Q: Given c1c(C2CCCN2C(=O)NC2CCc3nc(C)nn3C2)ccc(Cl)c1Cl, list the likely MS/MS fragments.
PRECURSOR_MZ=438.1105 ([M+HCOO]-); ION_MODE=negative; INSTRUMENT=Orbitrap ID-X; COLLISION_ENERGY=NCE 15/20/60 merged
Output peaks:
41.998 145 CNO-
44.998 301
134.072 54 C7H8N3-
144.961 104 C6H3Cl2-
177.078 84 C8H9N4O-
214.019 27 C10H10Cl2N-
392.105 999 C18H20Cl2N5O-
